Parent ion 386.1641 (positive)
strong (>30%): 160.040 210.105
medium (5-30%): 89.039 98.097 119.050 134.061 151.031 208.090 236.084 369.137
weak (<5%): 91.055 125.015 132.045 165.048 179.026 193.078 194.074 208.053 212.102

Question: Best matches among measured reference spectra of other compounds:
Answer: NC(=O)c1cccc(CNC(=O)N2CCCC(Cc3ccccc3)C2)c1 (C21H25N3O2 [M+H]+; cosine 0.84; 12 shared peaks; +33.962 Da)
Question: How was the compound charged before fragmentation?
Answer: [M+H]+
Question: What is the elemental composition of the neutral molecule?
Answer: C21H24ClN3O2
Question: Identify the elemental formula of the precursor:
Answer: C21H25ClN3O2+
Question: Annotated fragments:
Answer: 369.137 C21H22ClN2O2+, 236.084 C13H15ClNO+, 210.105 C12H17ClN+, 208.090 C12H15ClN+, 160.040 C9H6NO2+
Question: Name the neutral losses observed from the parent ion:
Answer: H3N (ammonia) to 369.137
Question: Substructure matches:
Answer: amide, urea, benzene ring, piperidine, aryl chloride
Question: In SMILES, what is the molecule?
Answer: CC1(c2ccc(Cl)cc2)CCN(C(=O)NCc2cccc(C(N)=O)c2)CC1
Question: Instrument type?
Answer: Bruker timsTOF Pro 2
Question: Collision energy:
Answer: 40 eV
Question: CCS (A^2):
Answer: 195.8
